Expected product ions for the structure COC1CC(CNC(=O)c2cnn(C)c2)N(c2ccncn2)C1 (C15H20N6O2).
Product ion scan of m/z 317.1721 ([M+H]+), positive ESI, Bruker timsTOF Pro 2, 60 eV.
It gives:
{"mz": [80.037, 81.045, 82.029, 96.056, 108.056, 109.040, 116.051, 120.056, 136.051, 137.059, 160.088], "intensity": [3, 3, 3, 2, 6, 100, 3, 17, 2, 6, 6], "annotation": ["C4H4N2+", "C4H5N2+", "C4H4NO+", "C4H6N3+", "C5H6N3+", "C5H5N2O+", "", "C6H6N3+", "C6H6N3O+", "", "C9H10N3+"]}
